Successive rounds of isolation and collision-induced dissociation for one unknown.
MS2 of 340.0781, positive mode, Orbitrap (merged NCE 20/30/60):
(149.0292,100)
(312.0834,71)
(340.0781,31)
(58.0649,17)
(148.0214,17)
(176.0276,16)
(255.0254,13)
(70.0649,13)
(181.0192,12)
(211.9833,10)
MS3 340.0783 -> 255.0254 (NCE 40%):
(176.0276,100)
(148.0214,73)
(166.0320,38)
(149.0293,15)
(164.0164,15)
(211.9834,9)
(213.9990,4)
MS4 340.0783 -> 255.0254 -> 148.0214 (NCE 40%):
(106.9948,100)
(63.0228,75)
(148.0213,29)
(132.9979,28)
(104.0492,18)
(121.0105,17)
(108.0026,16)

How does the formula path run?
C14H18N3O3S2+ -(C4H7NO)-> C10H11N2O2S2+ -(C2H5NO2S)-> C8H6NS+
ADDUCT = [M+H]+
FORMULA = C14H17N3O3S2
SMILES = CCC1C(=O)NCCN1S(=O)(=O)c1ccc2nc(C)sc2c1
